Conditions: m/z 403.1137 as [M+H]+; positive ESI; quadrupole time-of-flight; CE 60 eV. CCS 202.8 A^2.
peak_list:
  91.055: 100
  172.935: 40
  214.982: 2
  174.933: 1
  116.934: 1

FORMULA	C19H23BrN4O
FRAGMENTS	172.935 C4H2BrN2O+, 91.055 C7H7+
SMILES	CC(C)n1cc(Br)c(C(=O)N2CC3(CN(Cc4ccccc4)C3)C2)n1
